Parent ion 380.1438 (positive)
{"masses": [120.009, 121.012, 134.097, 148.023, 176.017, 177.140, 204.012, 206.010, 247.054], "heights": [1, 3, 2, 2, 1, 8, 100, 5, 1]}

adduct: [M+H]+
formula: C21H21N3O2S
smiles: Cc1cccc(N2CCN(C(=O)c3ccc(-c4cccs4)[nH]c3=O)CC2)c1
instrument: Bruker timsTOF Pro 2
collision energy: 40 eV
ccs: 193.1
